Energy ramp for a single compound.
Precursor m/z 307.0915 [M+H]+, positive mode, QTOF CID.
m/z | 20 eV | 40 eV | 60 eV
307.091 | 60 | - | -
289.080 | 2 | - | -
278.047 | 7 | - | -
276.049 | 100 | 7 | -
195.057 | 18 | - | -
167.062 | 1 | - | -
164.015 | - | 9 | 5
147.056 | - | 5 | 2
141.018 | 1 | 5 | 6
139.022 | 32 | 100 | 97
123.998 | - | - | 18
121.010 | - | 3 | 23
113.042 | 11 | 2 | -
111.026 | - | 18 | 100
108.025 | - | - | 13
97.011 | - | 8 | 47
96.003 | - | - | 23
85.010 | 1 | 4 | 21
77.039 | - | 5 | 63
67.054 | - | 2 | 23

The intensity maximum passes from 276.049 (C14H11FNO2S+) at low energy to 111.026 (C6H7S+) at high energy.
FORMULA: C15H15FN2O2S
SMILES: c1(F)ccc(NC(=O)c2sccc2CC)cc1C(=O)NC
